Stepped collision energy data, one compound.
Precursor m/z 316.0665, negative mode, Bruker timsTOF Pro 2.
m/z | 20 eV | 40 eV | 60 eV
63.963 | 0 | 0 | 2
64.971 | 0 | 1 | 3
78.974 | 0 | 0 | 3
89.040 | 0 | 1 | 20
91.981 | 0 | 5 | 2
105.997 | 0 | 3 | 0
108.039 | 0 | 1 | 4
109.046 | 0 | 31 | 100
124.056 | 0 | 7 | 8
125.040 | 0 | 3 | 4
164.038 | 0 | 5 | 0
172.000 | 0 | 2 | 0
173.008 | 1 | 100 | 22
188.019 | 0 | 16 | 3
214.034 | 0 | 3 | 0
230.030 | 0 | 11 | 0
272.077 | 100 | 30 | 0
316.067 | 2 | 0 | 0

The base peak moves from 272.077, C12H15FNO3S-, at the lowest energy to 109.046, C7H6F-, at the highest.
Ion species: [M-H]-. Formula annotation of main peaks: 272.077 C12H15FNO3S-, 230.030 C9H9FNO3S-, 188.019 C7H7FNO2S-, 173.008 C7H6FO2S-, 109.046 C7H6F-, 89.040 C7H5-. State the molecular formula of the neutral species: C13H16FNO5S. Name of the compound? 2-[4-(3-fluoro-4-methylbenzenesulfonyl)morpholin-3-yl]acetic acid. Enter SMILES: Cc1ccc(S(=O)(=O)N2CCOCC2CC(=O)O)cc1F.
